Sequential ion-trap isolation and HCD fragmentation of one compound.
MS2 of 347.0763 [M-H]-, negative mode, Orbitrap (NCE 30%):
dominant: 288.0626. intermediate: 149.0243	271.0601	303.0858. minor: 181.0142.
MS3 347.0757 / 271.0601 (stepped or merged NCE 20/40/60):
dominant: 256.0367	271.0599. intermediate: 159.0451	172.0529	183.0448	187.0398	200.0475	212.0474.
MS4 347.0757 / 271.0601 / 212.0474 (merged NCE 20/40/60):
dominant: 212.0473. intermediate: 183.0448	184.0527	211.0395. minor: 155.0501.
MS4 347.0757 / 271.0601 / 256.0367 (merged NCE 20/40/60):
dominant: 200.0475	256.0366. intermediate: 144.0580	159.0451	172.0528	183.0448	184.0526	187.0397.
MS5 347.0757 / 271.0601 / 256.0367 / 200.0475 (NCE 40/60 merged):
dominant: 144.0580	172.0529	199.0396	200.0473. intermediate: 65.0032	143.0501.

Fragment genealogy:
C17H15O8-, minus C2H4O3 gives C15H11O5-, minus C2H3O2 gives C13H8O3-
C17H15O8-, minus C2H4O3 gives C15H11O5-, minus CH3 gives C14H8O5-, minus C2O2 gives C12H8O3-
Formula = C17H16O8
Class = Benzenoids > Benzene and substituted derivatives > Diphenylethers
Smiles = COC(=O)c1cc(OC)cc(O)c1Oc1cc(C)cc(O)c1C(=O)O
